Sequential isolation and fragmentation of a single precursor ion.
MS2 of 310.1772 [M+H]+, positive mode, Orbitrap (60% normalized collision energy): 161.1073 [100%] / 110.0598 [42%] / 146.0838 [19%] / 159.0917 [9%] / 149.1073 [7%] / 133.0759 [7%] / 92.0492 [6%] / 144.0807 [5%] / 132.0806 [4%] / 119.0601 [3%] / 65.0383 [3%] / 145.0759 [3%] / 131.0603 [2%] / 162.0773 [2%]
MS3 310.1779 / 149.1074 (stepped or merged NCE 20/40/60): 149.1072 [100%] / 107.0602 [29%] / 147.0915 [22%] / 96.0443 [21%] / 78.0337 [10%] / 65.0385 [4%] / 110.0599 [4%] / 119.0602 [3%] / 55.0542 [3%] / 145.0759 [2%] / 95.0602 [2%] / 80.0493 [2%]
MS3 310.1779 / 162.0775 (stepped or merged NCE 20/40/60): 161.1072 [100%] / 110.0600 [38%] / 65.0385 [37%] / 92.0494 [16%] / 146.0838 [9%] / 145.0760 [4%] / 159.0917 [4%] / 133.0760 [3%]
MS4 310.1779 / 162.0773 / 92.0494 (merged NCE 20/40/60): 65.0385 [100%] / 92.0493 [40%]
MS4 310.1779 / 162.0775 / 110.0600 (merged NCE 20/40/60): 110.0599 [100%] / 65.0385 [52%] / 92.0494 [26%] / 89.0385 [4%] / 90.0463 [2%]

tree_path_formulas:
C16H20N7+, minus C7H7N5 gives C9H13N2+
C16H20N7+, minus C9H12N2 gives C7H8N5+, minus CH2N4 gives C6H6N+
Composition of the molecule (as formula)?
C16H19N7
Propose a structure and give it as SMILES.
Cn1cnc2c(NCc3cccnc3N3CCCC3)ncnc21
